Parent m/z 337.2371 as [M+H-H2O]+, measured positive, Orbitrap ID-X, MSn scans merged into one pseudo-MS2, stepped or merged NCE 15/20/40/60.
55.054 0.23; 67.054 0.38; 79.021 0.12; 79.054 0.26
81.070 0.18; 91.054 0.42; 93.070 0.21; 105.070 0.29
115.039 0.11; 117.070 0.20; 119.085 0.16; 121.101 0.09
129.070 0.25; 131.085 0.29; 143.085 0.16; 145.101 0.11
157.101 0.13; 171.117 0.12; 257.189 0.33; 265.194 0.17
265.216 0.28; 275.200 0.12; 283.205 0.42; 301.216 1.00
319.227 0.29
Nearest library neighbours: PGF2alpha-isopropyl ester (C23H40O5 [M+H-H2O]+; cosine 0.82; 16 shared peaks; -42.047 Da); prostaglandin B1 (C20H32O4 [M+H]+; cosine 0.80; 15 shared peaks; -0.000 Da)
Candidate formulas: C14H27FN10 (-0.1 ppm), C20H34O5 (-0.7 ppm), C16H30F4N4 (-0.8 ppm), C15H35ClN4O3 (+1.7 ppm), C11H28F2N10O (-3.3 ppm); 13 CHNOPSFCl formulas within 5 ppm
Molecular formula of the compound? C20H34O5
Predicted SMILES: CCCCCC(O)C=CC1C(O)CC(O)C1CC=CCCCC(=O)O
Record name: (Z)-7-[(1R,3R,5S)-3,5-dihydroxy-2-[(E,3S)-3-hydroxyoct-1-enyl]cyclopentyl]hept-5-enoic acid
Source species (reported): Larix sibirica, Homo sapiens, Allium sativum and 2 more
